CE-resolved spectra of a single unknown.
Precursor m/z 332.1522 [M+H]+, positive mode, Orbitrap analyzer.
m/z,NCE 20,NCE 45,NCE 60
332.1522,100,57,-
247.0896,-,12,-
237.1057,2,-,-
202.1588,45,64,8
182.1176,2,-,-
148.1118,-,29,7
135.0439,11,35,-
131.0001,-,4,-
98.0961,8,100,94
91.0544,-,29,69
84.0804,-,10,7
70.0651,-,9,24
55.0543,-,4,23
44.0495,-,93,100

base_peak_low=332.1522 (C18H23ClN3O+); base_peak_high=44.0495 (C2H6N+)
Formula: C18H22ClN3O. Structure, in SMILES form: Clc1cnc(OC2CCN(CCCc3ccccc3)CC2)nc1.
